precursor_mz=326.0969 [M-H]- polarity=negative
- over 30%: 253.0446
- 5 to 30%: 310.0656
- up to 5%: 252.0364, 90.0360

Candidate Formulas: C17H17N3O2S (+0.1 ppm), C22H14FNO (-5.4 ppm), C16H22ClNO2S (-5.5 ppm); 57 CHNOPSFCl formulas within 10 ppm
Formula: C17H17N3O2S
Precursor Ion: C17H16N3O2S-
Fragments: 310.0656 C16H12N3O2S-, 253.0446 C14H9N2OS-, 252.0364 C14H8N2OS-
Rdbe: 11
Groups: amide, benzene ring, thiophene, pyrimidine
Name: 3-{5-ethyl-6-methyl-4-oxo-3H,4H-thieno[2,3-d]pyrimidin-2-yl}-N-methylbenzamide
Smiles: CCc1c(C)sc2nc(-c3cccc(C(=O)NC)c3)[nH]c(=O)c12
Instrument: Bruker timsTOF Pro 2
Collision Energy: 60 eV
Ccs: 184.9
